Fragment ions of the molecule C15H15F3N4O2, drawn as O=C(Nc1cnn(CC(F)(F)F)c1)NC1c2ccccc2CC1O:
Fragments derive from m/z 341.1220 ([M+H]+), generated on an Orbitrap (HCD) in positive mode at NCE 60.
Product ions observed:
(55.0179, 176)
(79.0542, 210)
(91.0542, 221)
(95.0491, 74)
(103.0542, 151)
(105.0699, 979)
(110.0213, 101)
(112.0369, 58)
(115.0543, 222)
(122.0349, 190)
(133.0649, 1000)
(139.0479, 123)
(164.0432, 125)
(166.0588, 116)
(172.0319, 135)
(192.0380, 509)
